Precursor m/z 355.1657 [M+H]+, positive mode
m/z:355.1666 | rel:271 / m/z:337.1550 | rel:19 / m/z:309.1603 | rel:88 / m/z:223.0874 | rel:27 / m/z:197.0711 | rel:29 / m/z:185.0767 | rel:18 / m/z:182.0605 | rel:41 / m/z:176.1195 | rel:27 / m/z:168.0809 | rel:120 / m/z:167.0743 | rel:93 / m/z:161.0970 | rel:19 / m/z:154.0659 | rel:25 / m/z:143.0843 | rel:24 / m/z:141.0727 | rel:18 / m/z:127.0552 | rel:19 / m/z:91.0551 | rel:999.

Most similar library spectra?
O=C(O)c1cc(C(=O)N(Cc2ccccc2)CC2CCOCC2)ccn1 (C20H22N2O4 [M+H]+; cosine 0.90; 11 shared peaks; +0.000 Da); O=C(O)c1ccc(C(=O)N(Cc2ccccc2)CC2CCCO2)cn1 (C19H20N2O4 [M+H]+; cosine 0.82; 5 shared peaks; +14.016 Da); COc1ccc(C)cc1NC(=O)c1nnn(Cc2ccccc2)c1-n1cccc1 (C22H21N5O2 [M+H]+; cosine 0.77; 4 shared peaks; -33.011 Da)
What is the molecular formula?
C20H22N2O4
Precursor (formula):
C20H23N2O4+
Anyone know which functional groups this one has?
carboxylic acid; amide; benzene ring; pyridine
Proposed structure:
O=C(O)c1ccnc(C(=O)N(Cc2ccccc2)CC2CCOCC2)c1
MS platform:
Bruker timsTOF Pro 2
Collision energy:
20/40/60 eV combined
Collision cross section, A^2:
189.8
